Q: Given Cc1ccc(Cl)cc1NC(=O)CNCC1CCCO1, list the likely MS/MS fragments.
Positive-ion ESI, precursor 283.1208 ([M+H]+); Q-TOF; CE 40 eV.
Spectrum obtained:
70.065 100
114.091 56
85.065 22
83.049 17
96.081 16
67.055 10
154.042 6
84.081 6
142.042 5
86.061 4
81.058 3
68.050 3
